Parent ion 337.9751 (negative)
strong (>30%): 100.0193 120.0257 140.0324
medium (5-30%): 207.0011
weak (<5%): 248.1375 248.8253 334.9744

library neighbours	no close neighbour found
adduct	[M-H]-
neutral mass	338.9830
formula	C10H9BrF3N3O2
fragments	140.0324 C4H5F3NO-
smiles	O=C(Nc1ccncc1Br)N1CC(O)(C(F)(F)F)C1
instrument	Bruker timsTOF Pro 2
collision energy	stepped 20/40/60 eV
ccs	176.2
